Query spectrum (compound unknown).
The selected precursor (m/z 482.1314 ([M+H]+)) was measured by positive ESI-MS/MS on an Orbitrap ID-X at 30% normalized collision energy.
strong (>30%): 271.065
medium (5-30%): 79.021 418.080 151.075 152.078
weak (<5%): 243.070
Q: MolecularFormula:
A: C23H23N5O3S2
Q: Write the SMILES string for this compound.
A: CCOC(=O)c1c(NC(=O)CSc2nnc3c4ccccc4n(CC)c3n2)sc2c1CCC2
